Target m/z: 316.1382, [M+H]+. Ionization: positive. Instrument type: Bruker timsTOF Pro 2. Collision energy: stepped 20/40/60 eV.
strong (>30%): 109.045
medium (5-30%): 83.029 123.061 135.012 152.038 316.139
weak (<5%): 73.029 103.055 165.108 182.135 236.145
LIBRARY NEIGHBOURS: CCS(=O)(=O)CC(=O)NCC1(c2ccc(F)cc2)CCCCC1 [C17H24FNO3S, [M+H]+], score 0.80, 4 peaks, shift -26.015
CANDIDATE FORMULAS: C15H20ClF2N3 (-1.5 ppm), C15H22FNO3S (+1.5 ppm), C10H26ClN5S2 (-2.8 ppm), C12H24Cl2FN3O (+9.1 ppm); 38 CHNOPSFCl formulas within 10 ppm
FORMULA: C15H22FNO3S
FRAGMENTS: 236.145 C14H19FNO+, 152.038 C4H10NO3S+, 135.012 C4H7O3S+, 123.061 C8H8F+, 109.045 C7H6F+
SMILES: C(c1ccc(F)cc1)C(NC(=O)CCS(C)(=O)=O)C(C)C
